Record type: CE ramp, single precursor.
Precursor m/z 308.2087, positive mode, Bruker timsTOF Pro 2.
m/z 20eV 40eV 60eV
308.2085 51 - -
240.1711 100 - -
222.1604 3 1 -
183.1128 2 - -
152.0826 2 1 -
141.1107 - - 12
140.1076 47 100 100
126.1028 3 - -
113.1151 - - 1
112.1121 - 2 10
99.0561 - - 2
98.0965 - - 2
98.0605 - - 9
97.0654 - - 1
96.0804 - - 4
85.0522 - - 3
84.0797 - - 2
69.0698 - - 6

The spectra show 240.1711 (C12H22N3O2+) as the strongest signal at low energy, with 140.1076 (C8H14NO+) taking its place at high energy.
State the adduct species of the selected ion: [M+H]+. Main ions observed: 240.1711 C12H22N3O2+; 140.1076 C8H14NO+; 112.1121 C7H14N+. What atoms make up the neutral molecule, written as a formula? C15H25N5O2. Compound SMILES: CC(Cn1ccnc1)NC(=O)NCCN1CCCCCC1=O.
